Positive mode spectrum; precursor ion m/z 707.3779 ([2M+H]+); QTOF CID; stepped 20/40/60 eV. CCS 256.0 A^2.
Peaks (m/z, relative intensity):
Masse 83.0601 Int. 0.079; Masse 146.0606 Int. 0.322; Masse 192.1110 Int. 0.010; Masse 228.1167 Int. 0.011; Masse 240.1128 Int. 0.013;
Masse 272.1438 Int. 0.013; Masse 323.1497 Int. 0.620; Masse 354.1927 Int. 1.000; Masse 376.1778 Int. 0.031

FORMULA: C19H23N5O2
NAME: 2-methoxy-5-({[(2R,3R)-1-methyl-2-(1-methyl-1H-imidazol-2-yl)-6-oxopiperidin-3-yl]amino}methyl)benzonitrile
SMILES: COc1ccc(CNC2CCC(=O)N(C)C2c2nccn2C)cc1C#N
